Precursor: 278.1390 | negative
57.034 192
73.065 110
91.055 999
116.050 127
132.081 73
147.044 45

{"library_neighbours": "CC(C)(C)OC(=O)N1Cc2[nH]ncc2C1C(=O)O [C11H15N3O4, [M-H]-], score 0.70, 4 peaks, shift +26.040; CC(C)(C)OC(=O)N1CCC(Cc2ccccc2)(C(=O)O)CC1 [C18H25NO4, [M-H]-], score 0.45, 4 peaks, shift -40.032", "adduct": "[M-H]-", "candidate_formulas": "C9H22N5O3P (+0.9 ppm), C13H23F2NOS (-2.0 ppm), C16H22FNS (+2.1 ppm), C15H21NO4 (-2.8 ppm); 6 CHNOPSFCl formulas within 5 ppm", "formula": "C15H21NO4", "precursor_ion": "C15H20NO4-", "groups": "carboxylic acid, carbamate, benzene ring", "name": "Boc-N-Me-Phe-OH", "smiles": "CN(C(=O)OC(C)(C)C)C(Cc1ccccc1)C(=O)O", "instrument": "Orbitrap ID-X", "collision_energy": "NCE 60%"}
